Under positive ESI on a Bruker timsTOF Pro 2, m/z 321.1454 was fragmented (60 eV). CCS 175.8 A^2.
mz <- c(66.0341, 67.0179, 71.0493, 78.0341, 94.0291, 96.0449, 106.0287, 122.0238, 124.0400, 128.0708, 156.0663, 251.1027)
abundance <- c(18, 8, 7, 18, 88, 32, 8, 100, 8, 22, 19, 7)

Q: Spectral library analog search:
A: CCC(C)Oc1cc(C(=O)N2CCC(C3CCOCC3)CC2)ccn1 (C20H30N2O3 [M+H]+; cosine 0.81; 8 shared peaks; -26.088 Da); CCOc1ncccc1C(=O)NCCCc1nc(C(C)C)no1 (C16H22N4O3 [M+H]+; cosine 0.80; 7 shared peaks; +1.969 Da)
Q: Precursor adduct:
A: [M+H]+
Q: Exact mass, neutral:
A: 320.1372
Q: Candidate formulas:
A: C15H26FO2PS (+1.9 ppm), C16H20N2O5 (+2.8 ppm), C10H21N6O4P (+6.0 ppm), C9H17FN8O4 (+7.6 ppm), C15H23F2O3P (+8.9 ppm); 45 CHNOPSFCl formulas within 10 ppm
Q: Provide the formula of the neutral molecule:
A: C16H20N2O5
Q: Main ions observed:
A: 156.0663 C7H10NO3+, 128.0708 C6H10NO2+, 122.0238 C6H4NO2+, 96.0449 C5H6NO+, 94.0291 C5H4NO+
Q: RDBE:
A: 8
Q: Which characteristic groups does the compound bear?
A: amide; pyridine; morpholine
Q: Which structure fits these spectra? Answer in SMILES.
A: C(=O)(c1ccnc(OC2CCOC2)c1)N1CC2COCC(C1)O2
